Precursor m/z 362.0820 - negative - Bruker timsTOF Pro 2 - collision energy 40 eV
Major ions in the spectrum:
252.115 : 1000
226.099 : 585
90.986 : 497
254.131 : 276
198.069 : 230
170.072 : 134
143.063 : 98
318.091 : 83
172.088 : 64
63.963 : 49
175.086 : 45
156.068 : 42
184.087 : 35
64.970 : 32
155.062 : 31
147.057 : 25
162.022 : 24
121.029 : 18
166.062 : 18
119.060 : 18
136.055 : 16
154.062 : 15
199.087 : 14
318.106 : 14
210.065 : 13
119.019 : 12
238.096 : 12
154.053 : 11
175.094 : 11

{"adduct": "[M-H]-", "formula": "C16H17N3O5S", "precursor_ion": "C16H16N3O5S-", "rdbe": "10", "smiles": "O=C(O)c1ccn(-c2cccc(CNC(=O)C3CCS(=O)(=O)C3)c2)n1"}
